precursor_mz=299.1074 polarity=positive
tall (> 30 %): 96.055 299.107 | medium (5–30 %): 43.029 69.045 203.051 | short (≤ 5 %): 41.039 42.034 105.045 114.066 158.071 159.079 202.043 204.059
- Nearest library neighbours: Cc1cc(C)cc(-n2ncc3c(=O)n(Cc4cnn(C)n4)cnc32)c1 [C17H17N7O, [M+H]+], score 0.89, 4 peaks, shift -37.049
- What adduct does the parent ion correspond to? [M+H]+
- Candidate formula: C14H14N6S
- Anyone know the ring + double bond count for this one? 11
- Functional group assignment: thioether; pyridine; pyrimidine
- Resolved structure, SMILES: Cc1cc(SCc2cnn(C)n2)nc(-c2ccccn2)n1
- Instrument: Orbitrap ID-X, MSn scans merged into one pseudo-MS2
- CE: NCE 20/40/45/60 merged
